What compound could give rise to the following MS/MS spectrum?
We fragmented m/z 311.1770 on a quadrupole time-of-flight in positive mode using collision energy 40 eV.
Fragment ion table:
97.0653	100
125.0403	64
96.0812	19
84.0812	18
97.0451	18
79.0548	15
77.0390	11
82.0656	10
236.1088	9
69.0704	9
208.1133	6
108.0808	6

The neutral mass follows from [M+H]+ as 311.1770 - 1.0073 = 310.1697 Da.
Tolerance 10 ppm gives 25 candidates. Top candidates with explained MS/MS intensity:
C16H23FN2O3 +1.5 ppm, 100%
C12H22N8S +2.9 ppm, 94%
C9H20F2N8O2 +6.4 ppm, 96%
Top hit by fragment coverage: C16H23FN2O3 [+1.5 ppm, RDBE 6]
What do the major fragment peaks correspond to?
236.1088 C13H15FNO2+, loss of C3H9NO
125.0403 C7H6FO+, loss of C9H18N2O2
97.0653 C6H9O+, loss of C10H15FN2O2
97.0451 C6H6F+, loss of C10H18N2O3
96.0812 C6H10N+, loss of C10H14FNO3
84.0812 C5H10N+, loss of C11H14FNO3
82.0656 C5H8N+, loss of C11H16FNO3
77.0390 C6H5+, loss of C10H19FN2O3; phenyl
69.0704 C5H9+, loss of C11H15FN2O3
Identified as CN(C)C1(CNC(=O)COc2ccccc2F)CCOCC1 (molecular formula C16H23FN2O3).
